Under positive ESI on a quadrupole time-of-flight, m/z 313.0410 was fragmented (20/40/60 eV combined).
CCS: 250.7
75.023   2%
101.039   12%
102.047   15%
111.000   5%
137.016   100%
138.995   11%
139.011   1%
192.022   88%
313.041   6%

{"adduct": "[M+H]+", "candidate_formulas": "C13H13ClN2O3S (+0.6 ppm), C9H16Cl2F2O5 (-1.8 ppm), C10H17Cl2F3OS (+2.6 ppm); 89 CHNOPSFCl formulas within 10 ppm", "formula": "C13H13ClN2O3S", "fragments": "192.022 C10H7ClNO+; 138.995 C5H3N2OS+; 111.000 C6H4Cl+", "smiles": "O=S1(=O)CCCN1Cc1ncc(-c2ccc(Cl)cc2)o1"}
